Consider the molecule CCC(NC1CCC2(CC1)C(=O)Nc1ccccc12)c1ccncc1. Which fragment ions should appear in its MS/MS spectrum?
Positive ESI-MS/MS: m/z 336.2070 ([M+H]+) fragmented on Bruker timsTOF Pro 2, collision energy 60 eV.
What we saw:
big peaks (30-100%): 92.050 / 107.061 / 118.066 / 120.081 / 128.050 / 130.066 / 132.045 / 134.061 / 146.061 / 158.061
mid-size peaks (5-30%): 77.039 / 80.050 / 91.055 / 103.055 / 105.070 / 106.065 / 108.068 / 129.070 / 156.081 / 167.074
Collision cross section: 183.2
